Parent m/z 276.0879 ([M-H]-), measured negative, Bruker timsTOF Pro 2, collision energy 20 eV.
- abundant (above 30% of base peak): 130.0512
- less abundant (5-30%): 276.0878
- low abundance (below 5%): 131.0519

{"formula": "C14H15NO5", "smiles": "c1ccc2c(c1)C(C(=O)N1CCOC(C(=O)O)C1)CO2"}
